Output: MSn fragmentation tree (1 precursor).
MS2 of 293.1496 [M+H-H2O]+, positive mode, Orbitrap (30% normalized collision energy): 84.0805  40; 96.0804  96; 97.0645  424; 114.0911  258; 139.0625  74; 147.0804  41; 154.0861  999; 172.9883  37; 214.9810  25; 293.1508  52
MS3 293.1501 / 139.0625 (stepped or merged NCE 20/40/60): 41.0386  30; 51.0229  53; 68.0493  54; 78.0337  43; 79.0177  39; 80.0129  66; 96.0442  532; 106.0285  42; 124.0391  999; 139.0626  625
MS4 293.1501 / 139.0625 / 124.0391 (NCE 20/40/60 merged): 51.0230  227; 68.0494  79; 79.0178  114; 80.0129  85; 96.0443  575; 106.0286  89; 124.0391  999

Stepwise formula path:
C15H21N2O4+, minus C8H12NO2 gives C7H9NO2+, minus CH3 gives C6H6NO2+
Assigned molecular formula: C15H22N2O5. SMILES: COc1ccc(NC(=O)NCC2(O)CCOCC2)c(OC)c1.
